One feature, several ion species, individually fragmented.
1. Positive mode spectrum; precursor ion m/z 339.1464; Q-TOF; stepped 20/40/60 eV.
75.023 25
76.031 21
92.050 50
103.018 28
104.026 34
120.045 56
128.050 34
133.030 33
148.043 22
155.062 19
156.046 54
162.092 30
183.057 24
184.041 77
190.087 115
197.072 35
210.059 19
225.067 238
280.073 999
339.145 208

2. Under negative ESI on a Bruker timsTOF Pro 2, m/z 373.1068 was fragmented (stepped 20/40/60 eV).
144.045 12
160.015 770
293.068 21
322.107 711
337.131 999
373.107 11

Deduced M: 338.1391 from 339.1464 as [M+H]+; 338.1374 from 373.1068 as [M+Cl]-.
- What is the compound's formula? C18H18N4O3
- Which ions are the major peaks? from the [M+H]+ precursor, 280.073 C15H10N3O3+, 190.087 C11H12NO2+, 156.046 C10H6NO+, 120.045 C7H6NO+, 92.050 C6H6N+
- What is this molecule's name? N1-{3-methyl-[1,2]oxazolo[5,4-b]pyridin-5-yl}-N3-propylbenzene-1,3-dicarboxamide
- What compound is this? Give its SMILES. CCCNC(=O)c1cccc(C(=O)Nc2cnc3onc(C)c3c2)c1
